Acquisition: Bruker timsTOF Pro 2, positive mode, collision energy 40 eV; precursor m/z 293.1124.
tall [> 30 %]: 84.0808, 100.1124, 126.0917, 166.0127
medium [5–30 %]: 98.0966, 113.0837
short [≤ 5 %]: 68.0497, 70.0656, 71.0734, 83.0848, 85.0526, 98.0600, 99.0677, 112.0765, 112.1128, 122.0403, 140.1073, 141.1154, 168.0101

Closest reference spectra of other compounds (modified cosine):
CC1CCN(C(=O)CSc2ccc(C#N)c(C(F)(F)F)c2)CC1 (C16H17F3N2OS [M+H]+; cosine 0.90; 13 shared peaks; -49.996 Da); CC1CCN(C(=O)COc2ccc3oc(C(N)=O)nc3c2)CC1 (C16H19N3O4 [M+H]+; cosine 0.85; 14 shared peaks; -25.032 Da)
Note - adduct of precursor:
[M+H]+
Which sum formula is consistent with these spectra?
C15H17FN2OS
MS2 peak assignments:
126.0917 C7H12NO+, 100.1124 C6H14N+, 84.0808 C5H10N+
Predicted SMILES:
CC1CCN(C(=O)CSc2ccc(C#N)cc2F)CC1
What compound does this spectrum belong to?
3-fluoro-4-{[2-(4-methylpiperidin-1-yl)-2-oxoethyl]sulfanyl}benzonitrile
